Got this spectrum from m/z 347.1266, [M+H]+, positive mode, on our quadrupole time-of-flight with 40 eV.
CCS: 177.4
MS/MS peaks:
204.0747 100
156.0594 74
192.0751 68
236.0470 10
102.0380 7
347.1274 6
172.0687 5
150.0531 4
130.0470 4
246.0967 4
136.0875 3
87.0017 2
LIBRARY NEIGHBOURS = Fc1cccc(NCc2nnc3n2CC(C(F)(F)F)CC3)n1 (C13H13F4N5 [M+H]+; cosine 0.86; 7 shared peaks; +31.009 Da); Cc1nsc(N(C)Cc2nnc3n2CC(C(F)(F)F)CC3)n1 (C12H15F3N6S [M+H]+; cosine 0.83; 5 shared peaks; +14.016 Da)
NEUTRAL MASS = 346.1188
FORMULA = C13H17F3N6S
PRECURSOR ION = C13H18F3N6S+
SMILES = CC(C)c1nsc(NCc2nnc3n2CCC(C(F)(F)F)C3)n1
